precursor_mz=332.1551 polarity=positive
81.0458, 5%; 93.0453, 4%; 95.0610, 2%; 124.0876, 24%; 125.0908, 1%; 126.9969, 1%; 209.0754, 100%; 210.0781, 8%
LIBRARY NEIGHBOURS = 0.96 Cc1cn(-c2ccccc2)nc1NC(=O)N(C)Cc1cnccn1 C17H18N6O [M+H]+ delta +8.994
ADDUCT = [M+H]+
NEUTRAL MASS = 331.1467
FORMULA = C16H21N5OS
PRECURSOR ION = C16H22N5OS+
FRAGMENTS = 209.0754 C10H13N2OS+, 124.0876 C6H10N3+, 93.0453 C5H5N2+, 81.0458 C4H5N2+
SMILES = CN(Cc1cnccn1)C(=O)Nc1ncc(C2CCCCC2)s1
INSTRUMENT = Bruker timsTOF Pro 2
COLLISION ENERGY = 40 eV
CCS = 181.1
